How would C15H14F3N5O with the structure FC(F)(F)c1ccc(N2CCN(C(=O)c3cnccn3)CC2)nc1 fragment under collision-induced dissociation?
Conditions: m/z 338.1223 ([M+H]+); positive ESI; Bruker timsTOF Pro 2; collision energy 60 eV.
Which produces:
strong (>30%): 79.0296 106.0403 146.0218 189.0641
medium (5-30%): 107.0242 126.0158 142.0467 148.0369 162.0532 163.0487 176.0824 187.0487
weak (<5%): 143.0414 150.0666 169.0573 175.0481
